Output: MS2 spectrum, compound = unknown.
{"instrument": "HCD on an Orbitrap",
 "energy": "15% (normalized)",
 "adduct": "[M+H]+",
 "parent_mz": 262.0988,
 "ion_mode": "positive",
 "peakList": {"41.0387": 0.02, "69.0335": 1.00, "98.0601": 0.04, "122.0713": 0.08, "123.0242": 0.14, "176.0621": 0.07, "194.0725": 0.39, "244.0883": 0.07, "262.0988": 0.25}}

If [M+H]+ is correct, the neutral compound is 262.0988 - 1.0073 = 261.0915 Da.
With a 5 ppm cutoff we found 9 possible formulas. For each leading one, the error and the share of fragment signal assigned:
C13H12FN3O2 +0.6 ppm, 100%
C14H16NO2P -1.3 ppm, 88%
C15H16ClNO -2.0 ppm, 84%
C10H13F2N3O3 -3.7 ppm, 75%
C8H13ClFN7 +3.9 ppm, 35%
C14H16NO2P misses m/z 122.0713; C13H12FN3O2 gets it as C6H8N3+.
Going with C13H12FN3O2 here - most fragments fit it, +0.6 ppm off, RDBE 9.
How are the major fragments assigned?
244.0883 C13H11FN3O+, loss of water (H2O)
194.0725 C9H9FN3O+, loss of C4H4O
176.0621 C9H7FN3+, loss of C4H6O2
122.0713 C6H8N3+, loss of C7H5FO2
69.0335 C4H5O+, loss of C9H8FN3O
Annotated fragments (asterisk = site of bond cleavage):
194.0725 *NCc1noc(-c2ccc(F)cc2)n1
69.0335 *C(=O)C1CC1
Identified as c1(-c2ccc(F)cc2)nc(CNC(=O)C2CC2)no1 (molecular formula C13H12FN3O2).
